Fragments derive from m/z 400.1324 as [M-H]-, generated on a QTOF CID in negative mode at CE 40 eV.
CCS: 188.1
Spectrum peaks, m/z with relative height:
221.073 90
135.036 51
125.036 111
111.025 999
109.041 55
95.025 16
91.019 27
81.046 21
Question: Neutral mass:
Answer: 401.1387
Question: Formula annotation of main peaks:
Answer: 111.025 C6H4FO-
Question: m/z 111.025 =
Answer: C6H4FO-
Question: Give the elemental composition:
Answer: C20H20FN3O5
Question: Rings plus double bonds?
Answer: 12
Question: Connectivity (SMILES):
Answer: C(CC)(Oc1ccc(F)cc1)C(=O)Nc1nonc1-c1ccc(OC)c(OC)c1
